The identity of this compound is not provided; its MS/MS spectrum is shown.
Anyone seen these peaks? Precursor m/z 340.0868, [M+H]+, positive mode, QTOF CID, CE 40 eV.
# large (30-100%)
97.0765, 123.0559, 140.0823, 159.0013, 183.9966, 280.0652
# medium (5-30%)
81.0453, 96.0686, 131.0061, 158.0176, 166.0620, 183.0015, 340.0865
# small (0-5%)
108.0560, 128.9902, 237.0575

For [M+H]+ the neutral molecule weighs 340.0868 - 1.0073 = 339.0795.
Taking C15H15ClFN3O3 from the 93 candidates at 10 ppm (+2.7 ppm error, RDBE 9).
Assigned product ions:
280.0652 C13H12ClFN3O+, loss of acetic acid (C2H4O2)
183.9966 C8H4ClFNO+, loss of C7H12N2O2
183.0015 C9H5ClFO+, loss of C6H11N3O2
158.0176 C7H6ClFN+, loss of C8H10N2O3
140.0823 C6H10N3O+, loss of C9H6ClFO2
131.0061 C6H5ClF+, loss of C9H11N3O3
97.0765 C5H9N2+, loss of C10H7ClFNO3
96.0686 C5H8N2+, loss of C10H8ClFNO3
81.0453 C4H5N2+, loss of C11H11ClFNO3
Candidate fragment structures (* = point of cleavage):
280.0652 *C(NC(=O)c1cc(C)nn1C)c1ccc(Cl)c(F)c1
183.9966 *C(=O)NC(*)c1ccc(Cl)c(F)c1
183.0015 *C(=O)CC(*)c1ccc(Cl)c(F)c1
158.0176 *NC(*)c1ccc(Cl)c(F)c1
Our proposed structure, Cc1cc(C(=O)NC(CC(=O)O)c2ccc(Cl)c(F)c2)n(C)n1, matches the formula C15H15ClFN3O3.
Stereochemical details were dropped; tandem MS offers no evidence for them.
